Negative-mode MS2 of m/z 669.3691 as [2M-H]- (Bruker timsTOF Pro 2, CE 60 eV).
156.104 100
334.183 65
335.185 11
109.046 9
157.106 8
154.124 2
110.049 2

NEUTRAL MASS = 335.1897
FORMULA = C19H26FNO3
FRAGMENTS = 156.104 C8H14NO2-; 109.046 C7H6F-
SMILES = CC(CC(=O)N1CCCC(CCC(=O)O)C1)Cc1cccc(F)c1
